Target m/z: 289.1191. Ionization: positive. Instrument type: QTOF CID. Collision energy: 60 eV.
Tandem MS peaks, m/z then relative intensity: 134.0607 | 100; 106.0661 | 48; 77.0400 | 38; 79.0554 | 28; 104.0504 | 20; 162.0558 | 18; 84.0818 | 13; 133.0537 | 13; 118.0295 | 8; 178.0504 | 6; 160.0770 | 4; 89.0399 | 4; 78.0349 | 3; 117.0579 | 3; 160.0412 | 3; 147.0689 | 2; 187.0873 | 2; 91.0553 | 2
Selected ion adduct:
[M+H]+
What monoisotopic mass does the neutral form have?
288.1110
Calculated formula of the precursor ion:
C15H17N2O4+
For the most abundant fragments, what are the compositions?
134.0607 C8H8NO+, 106.0661 C7H8N+, 77.0400 C6H5+
The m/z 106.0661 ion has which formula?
C7H8N+
Proposed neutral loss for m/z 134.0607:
C7H9NO3
Diagnostic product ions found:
84.0818 = tetrahydropyridinium (piperidine type)
Neutral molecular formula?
C15H16N2O4
Calculate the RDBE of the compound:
9
Groups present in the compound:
carboxylic acid; amide; pyridine; piperidine; furan
Annotated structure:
Cc1ccc2oc(C(=O)N3CCCCC3C(=O)O)cc2n1
